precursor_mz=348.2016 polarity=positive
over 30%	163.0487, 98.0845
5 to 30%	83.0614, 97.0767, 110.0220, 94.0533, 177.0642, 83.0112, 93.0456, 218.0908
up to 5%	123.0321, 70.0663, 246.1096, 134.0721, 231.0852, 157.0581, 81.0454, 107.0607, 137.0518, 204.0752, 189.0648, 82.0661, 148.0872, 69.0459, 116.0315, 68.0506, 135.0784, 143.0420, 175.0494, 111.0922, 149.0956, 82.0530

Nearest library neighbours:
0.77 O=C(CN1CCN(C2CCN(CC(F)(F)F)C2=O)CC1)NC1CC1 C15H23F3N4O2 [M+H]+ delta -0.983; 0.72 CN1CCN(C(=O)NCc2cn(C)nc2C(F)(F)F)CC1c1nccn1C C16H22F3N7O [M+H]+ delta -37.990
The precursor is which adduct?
[M+H]+
Formula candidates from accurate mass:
C12H25F4N5O2 (-0.3 ppm), C11H26N9O2P (-1.1 ppm), C12H26ClN9O (-1.6 ppm), C14H29ClF3N3O (-2.3 ppm), C15H24F3N5O (+3.0 ppm); 24 CHNOPSFCl formulas within 10 ppm
Which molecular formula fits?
C15H24F3N5O
Formula, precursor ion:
C15H25F3N5O+
Substructures:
amide; tertiary amine; piperazine; pyrazole; trifluoromethyl
Give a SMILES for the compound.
N(CCC)C(=O)CN1CCN(Cc2ccn(CC(F)(F)F)n2)CC1
Instrument:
Bruker timsTOF Pro 2
Which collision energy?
60 eV
CCS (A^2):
177.9
